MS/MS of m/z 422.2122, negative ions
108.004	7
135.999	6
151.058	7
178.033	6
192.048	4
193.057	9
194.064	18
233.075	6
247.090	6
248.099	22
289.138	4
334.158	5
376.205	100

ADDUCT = [M+HCOO]-
FORMULA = C20H31N3O2S
PRECURSOR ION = C21H32N3O4S-
FRAGMENTS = 376.205 C20H30N3O2S-; 194.064 C10H12NOS-; 193.057 C10H11NOS-
SMILES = CCCNC(=O)CN1CCC(NC(=O)c2ccc(SC(C)C)cc2)CC1
INSTRUMENT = Bruker timsTOF Pro 2
COLLISION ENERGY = 40 eV
CCS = 214.7
